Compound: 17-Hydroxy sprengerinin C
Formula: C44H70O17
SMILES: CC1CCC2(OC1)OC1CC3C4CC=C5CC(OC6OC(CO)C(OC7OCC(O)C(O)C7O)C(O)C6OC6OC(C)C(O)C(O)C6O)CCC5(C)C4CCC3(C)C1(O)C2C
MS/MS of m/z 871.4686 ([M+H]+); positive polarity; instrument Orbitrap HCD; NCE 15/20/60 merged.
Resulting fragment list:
(69.0332, 71), (71.0489, 120), (81.0696, 90), (83.0489, 70), (85.0280, 195), (129.0540, 176), (147.0645, 93), (157.1014, 82), (171.1165, 81), (213.1637, 106), (279.1074, 184), (309.1185, 131), (395.2943, 391), (413.3048, 999), (431.3145, 95), (575.3607, 60)
